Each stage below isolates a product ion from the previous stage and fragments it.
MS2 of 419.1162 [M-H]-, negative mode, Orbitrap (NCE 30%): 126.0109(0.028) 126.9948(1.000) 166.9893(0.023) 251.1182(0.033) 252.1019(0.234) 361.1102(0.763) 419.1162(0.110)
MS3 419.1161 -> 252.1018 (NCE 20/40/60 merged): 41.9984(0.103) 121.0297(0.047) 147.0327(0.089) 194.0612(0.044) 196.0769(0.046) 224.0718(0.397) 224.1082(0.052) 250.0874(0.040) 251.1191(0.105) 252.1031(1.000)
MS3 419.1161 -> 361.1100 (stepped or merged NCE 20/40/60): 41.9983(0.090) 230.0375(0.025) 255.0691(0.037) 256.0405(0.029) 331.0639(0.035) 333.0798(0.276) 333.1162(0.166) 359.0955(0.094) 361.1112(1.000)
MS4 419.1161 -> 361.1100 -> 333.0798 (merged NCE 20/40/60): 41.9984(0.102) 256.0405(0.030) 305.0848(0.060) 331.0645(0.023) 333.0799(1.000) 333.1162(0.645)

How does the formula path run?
C24H20ClN2O3- -(C8H6ClNO)-> C16H14NO2-
C24H20ClN2O3- -(C2H2O2)-> C22H18ClN2O- -(C2H4)-> C20H14ClN2O-
1. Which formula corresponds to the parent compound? C24H21ClN2O3
2. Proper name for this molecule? N-(1-benzoyl-1,2,3,4-tetrahydroquinolin-7-yl)-2-(4-chlorophenoxy)acetamide
3. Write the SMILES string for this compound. O=C(COc1ccc(Cl)cc1)Nc1ccc2c(c1)N(C(=O)c1ccccc1)CCC2
